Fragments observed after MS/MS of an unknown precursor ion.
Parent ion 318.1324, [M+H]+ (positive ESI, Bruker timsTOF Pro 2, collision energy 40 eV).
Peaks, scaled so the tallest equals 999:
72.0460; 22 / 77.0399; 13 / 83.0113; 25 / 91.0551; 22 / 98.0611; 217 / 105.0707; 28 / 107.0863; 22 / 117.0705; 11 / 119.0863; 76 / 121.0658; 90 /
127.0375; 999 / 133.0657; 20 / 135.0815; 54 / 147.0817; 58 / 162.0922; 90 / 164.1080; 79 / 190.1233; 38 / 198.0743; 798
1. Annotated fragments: 198.0743 C7H11F3NO2+; 127.0375 C4H6F3O+; 98.0611 C5H8NO+
2. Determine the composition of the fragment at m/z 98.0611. C5H8NO+
3. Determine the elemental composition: C15H18F3NO3
4. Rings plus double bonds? 6
5. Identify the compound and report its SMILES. Cc1ccc2c(c1)CN(C(=O)C(C)OCC(F)(F)F)CCO2
